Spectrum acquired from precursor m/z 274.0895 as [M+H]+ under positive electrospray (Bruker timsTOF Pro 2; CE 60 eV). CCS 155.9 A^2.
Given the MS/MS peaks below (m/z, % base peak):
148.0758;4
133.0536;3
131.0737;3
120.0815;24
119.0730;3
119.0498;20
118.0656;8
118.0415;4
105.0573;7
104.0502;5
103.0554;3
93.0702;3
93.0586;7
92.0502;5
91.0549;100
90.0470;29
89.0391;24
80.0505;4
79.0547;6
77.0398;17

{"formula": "C15H15NO2S", "smiles": "CNC(=O)c1cccc(CSc2ccccc2O)c1"}
